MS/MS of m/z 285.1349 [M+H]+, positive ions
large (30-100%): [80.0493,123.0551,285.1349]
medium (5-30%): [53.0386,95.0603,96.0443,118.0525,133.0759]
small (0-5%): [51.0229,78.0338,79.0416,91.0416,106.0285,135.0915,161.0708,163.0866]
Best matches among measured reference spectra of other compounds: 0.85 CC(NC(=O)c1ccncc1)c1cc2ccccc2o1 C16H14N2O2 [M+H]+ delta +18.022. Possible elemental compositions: C15H16N4O2 (+1.0 ppm), C12H17FN4O3 (-3.0 ppm), C12H20ClF3N2 (+3.2 ppm); 12 CHNOPSFCl formulas within 5 ppm. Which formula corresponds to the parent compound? C15H16N4O2. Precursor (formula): C15H17N4O2+. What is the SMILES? O=C(NC1(c2ncccn2)CCOCC1)c1ccncc1. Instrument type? Orbitrap ID-X, MSn scans merged into one pseudo-MS2. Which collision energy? merged NCE 20/40/45/60.
